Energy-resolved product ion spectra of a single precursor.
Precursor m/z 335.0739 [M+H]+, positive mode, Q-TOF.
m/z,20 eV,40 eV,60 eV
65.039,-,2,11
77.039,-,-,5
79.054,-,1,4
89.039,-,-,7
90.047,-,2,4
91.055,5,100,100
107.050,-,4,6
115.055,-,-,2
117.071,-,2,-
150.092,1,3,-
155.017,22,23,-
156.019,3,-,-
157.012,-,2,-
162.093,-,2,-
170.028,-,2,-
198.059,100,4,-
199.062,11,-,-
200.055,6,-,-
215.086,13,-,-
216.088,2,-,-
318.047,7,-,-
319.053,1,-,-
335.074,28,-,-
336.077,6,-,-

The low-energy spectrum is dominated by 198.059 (C9H12NO2S+), the high-energy spectrum by 91.055 (C7H7+).
formula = C12H18N2O5S2
smiles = CC(C(N)=O)S(=O)(=O)Cc1cccc(S(=O)(=O)N(C)C)c1
